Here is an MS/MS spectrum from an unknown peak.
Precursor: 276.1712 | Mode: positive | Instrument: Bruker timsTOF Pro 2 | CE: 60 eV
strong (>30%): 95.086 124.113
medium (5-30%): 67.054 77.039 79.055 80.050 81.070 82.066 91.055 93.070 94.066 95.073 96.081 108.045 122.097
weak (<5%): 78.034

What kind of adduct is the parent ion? [M+H]+
Identify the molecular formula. C15H21N3O2
Identify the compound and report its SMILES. O=C(NCc1ccc[nH]c1=O)C12CCCCC1NCC2
